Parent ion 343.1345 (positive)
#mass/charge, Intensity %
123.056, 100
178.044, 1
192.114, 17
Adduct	[M+H]+
Neutral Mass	342.1263
Formula	C16H18N6OS
Fragments	192.114 C10H14N3O+, 123.056 C6H7N2O+
Groups	amide; piperazine; thiophene; pyrazole; pyrimidine
Smiles	Cc1c(C(=O)N2CCN(c3ncnc4sccc34)CC2)cnn1C
Name	1-(1,5-dimethyl-1H-pyrazole-4-carbonyl)-4-{thieno[2,3-d]pyrimidin-4-yl}piperazine
Instrument	Bruker timsTOF Pro 2
Collision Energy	40 eV
Ccs	183.6
